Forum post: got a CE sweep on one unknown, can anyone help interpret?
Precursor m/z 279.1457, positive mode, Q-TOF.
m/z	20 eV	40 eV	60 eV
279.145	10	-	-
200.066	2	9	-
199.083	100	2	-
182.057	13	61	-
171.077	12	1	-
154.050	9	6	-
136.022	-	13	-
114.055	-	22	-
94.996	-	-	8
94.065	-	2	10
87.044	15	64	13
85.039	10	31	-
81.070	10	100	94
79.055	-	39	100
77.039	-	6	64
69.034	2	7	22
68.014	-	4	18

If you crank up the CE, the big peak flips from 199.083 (C7H11N4O3+) to 79.055 (C6H7+).
Q: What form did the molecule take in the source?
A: [M+H]+
Q: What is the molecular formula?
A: C13H18N4O3
Q: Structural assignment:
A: n1(C2COCC2O)cc(C(=O)NC2(C)CC=CC2)nn1
